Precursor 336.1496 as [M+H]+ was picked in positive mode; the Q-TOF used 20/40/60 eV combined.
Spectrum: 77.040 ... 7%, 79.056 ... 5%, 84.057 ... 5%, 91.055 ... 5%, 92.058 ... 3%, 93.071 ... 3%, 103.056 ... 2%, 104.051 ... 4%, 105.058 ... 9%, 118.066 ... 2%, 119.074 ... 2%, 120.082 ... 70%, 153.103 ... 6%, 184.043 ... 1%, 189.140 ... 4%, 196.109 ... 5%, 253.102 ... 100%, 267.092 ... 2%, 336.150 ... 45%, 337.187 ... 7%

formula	C15H21N5O2S
groups	aniline nitrogen; sulfonamide; benzene ring; pyrrolidine
smiles	C1CCN(S(=O)(=O)c2cccc(N(C)C)c2)C1c1nncn1C
